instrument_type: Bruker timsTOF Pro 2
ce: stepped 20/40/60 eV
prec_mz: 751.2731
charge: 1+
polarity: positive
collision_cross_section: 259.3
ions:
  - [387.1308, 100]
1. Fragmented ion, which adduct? [2M+Na]+
2. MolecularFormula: C21H20N2O4
3. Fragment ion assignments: 387.1308 C21H20N2NaO4+
